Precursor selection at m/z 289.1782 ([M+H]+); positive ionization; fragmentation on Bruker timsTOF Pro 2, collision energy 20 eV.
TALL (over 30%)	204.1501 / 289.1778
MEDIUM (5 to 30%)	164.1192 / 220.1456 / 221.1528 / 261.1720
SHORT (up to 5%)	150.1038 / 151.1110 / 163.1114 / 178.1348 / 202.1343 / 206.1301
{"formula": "C14H20N6O", "smiles": "CC(C)c1nccc(N2CCC(O)(Cn3ccnn3)C2)n1", "name": "1-[2-(propan-2-yl)pyrimidin-4-yl]-3-[(1H-1,2,3-triazol-1-yl)methyl]pyrrolidin-3-ol"}
